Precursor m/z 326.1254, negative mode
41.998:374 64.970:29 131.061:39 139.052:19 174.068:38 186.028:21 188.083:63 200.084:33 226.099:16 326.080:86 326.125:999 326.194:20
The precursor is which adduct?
[M-H]-
Candidate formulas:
C14H19F2N5S (-0.8 ppm), C16H17N5O3 (-1.4 ppm), C15H25Cl2F2N (-1.6 ppm); 22 CHNOPSFCl formulas within 5 ppm
Molecular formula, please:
C16H17N5O3
2D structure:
CN1C(=O)NC2(CCN(C(=O)c3ccc4c(c3)ncn4C)C2)C1=O
Which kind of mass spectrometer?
Orbitrap ID-X
CE:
NCE 20/45/60 merged
